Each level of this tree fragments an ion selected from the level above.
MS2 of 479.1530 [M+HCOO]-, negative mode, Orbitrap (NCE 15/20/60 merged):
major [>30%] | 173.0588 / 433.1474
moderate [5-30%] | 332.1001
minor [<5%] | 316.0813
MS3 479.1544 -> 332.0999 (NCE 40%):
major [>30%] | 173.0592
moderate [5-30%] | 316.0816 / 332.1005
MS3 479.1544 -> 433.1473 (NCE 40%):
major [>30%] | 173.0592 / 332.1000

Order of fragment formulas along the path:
C22H22F3N4O5- -(CH2O2)-> C21H20F3N4O3-
{"formula": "C21H21F3N4O3", "smiles": "Cc1nc2ccc(NCc3cccc(C(F)(F)F)c3)cc2n(CCNC(=O)CO)c1=O"}
